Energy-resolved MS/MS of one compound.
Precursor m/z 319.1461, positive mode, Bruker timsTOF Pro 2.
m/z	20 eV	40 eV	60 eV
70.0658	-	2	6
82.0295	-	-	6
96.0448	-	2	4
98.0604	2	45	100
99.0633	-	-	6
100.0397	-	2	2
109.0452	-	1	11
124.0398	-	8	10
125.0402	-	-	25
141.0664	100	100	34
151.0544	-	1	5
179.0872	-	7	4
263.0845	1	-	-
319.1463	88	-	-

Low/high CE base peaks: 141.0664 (C6H9N2O2+) / 98.0604 (C5H8NO+).
{"adduct": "[M+H]+", "fragments": "141.0664 C6H9N2O2+, 125.0402 C7H6FO+, 109.0452 C7H6F+, 98.0604 C5H8NO+", "formula": "C17H19FN2O3", "smiles": "Cc1nc(C)c(C(=O)NC2CC(C)(C)Oc3cc(F)ccc32)o1"}
